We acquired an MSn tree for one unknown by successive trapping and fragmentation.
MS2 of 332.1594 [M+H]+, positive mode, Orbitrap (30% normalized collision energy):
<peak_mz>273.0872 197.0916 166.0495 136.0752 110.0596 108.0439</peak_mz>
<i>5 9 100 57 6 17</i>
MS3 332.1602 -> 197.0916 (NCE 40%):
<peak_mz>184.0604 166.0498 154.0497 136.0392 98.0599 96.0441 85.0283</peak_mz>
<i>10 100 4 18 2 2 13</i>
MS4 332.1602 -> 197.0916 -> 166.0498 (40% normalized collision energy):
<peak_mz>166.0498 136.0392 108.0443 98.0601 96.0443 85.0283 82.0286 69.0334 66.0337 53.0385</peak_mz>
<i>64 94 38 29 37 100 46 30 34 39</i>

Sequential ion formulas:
C17H22N3O4+ -(C8H9NO)-> C9H13N2O3+ -(CH5N)-> C8H8NO3+
- Molecular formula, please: C17H21N3O4
- Connectivity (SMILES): O(C)c1nc(OC)ccc1C(=O)N(C)Cc1cccnc1OCC
